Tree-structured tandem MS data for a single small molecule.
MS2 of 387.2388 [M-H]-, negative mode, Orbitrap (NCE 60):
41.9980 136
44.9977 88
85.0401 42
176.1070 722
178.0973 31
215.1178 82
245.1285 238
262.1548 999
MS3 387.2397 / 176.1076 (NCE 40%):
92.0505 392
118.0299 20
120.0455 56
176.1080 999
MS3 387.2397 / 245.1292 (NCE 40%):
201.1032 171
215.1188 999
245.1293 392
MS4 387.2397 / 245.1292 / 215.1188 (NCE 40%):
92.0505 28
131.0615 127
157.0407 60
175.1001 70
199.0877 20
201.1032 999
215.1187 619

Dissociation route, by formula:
C21H31N4O3-, minus C10H17N3O2 gives C11H14NO-
C21H31N4O3-, minus C7H14N2O gives C14H17N2O2-, minus CH2O gives C13H15N2O-
Q: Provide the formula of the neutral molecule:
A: C21H32N4O3
Q: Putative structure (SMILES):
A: CC(C)(C)C(=O)Nc1ccc(C(=O)NCCNC(=O)NC2CCCCC2)cc1
